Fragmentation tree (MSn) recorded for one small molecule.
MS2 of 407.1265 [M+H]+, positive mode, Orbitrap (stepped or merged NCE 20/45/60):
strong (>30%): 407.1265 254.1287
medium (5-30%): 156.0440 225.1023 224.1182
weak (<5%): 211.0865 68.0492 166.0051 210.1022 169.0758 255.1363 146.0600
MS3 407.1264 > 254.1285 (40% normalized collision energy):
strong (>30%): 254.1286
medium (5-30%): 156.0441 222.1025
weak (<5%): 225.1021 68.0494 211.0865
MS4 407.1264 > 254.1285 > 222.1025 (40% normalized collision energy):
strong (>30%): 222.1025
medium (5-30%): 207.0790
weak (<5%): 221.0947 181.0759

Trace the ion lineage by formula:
C22H20ClN4O2+ -(C7H4ClNO)-> C15H16N3O+ -(CH4O)-> C14H12N3+
{"formula": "C22H19ClN4O2", "smiles": "CN(C(=O)c1ccc2ncccc2c1)C1CN(Cc2noc3ccc(Cl)cc23)C1"}
